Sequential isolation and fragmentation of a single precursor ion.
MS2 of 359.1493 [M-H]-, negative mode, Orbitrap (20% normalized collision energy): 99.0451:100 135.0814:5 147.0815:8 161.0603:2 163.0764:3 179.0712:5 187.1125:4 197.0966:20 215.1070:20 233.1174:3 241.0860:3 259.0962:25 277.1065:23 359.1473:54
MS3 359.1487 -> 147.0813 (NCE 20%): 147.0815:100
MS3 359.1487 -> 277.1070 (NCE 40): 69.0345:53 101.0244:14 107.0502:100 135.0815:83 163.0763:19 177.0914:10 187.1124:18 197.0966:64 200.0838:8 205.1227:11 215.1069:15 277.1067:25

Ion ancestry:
C20H23O6- -(C5H6O)-> C15H17O5-
Q: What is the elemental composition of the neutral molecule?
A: C20H24O6
Q: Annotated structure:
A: C=C1C(=O)OC2CC(C)=CC(=O)C=C(C)C(OC(=O)C(C)=CC)C(O)C12
